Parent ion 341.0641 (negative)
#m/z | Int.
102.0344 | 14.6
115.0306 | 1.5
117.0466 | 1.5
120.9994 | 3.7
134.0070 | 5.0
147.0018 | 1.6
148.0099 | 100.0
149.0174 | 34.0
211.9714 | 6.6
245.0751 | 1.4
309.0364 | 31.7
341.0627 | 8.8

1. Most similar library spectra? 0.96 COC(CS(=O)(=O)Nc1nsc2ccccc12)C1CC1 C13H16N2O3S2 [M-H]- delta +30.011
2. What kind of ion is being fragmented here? [M-H]-
3. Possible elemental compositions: C16H13F3O5 (-0.4 ppm), C12H19ClO9 (-1.1 ppm), C14H18N2O4S2 (+1.7 ppm), C12H15N4O6P (-4.5 ppm), C11H19F5O2S2 (-9.6 ppm); 111 CHNOPSFCl formulas within 10 ppm
4. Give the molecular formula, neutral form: C14H18N2O4S2
5. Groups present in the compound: methoxy; sulfonamide; benzene ring
6. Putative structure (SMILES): COC(CS(=O)(=O)Nc1nsc2ccccc12)C1CCOC1
7. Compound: N-(1,2-benzothiazol-3-yl)-2-methoxy-2-(oxolan-3-yl)ethane-1-sulfonamide
8. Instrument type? Bruker timsTOF Pro 2
9. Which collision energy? 40 eV
10. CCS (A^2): 176.8
